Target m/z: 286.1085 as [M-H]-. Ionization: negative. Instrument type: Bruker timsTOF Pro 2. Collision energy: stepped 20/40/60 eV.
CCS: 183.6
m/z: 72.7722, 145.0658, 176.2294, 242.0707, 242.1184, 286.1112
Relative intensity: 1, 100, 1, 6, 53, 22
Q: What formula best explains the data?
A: C16H17NO4
Q: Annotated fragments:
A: 242.1184 C15H16NO2-, 145.0658 C10H9O-
Q: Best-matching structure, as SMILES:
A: Cc1ccc2c(c1)C=C(C(=O)N1CCC(C(=O)O)C1)CO2
